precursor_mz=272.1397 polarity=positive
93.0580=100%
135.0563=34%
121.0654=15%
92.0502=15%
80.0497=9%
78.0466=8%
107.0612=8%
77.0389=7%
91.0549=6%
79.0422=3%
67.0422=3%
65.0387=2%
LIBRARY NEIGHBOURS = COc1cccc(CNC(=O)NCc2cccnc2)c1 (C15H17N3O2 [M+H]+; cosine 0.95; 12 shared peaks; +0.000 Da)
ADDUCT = [M+H]+
CANDIDATE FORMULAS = C15H17N3O2 (+1.3 ppm), C12H18FN3O3 (-2.9 ppm), C13H22NO3P (-4.8 ppm), C8H22FN5S2 (+8.7 ppm); 19 CHNOPSFCl formulas within 10 ppm
FORMULA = C15H17N3O2
FRAGMENTS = 135.0563 C7H7N2O+; 121.0654 C8H9O+; 107.0612 C6H7N2+; 93.0580 C6H7N+; 92.0502 C6H6N+; 80.0497 C5H6N+; 78.0466 C6H6+; 77.0389 C6H5+
RDBE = 9
SMILES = COc1ccc(CNC(=O)NCc2cccnc2)cc1
INSTRUMENT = Bruker timsTOF Pro 2
COLLISION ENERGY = 60 eV
CCS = 158.5
